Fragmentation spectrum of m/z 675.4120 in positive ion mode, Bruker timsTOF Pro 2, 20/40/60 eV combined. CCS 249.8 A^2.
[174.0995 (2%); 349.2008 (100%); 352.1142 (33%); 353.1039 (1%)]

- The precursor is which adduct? [2M+Na]+
- Monoisotopic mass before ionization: 326.2107
- Molecular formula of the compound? C19H26N4O
- Proposed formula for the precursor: C38H52N8NaO2+
- Interpreted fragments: 349.2008 C19H26N4NaO+
- Contained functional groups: urea, benzene ring, piperidine, pyrazole
- 2D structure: Cc1cccc(C)c1CCNC(=O)N1CCC(n2cccn2)CC1
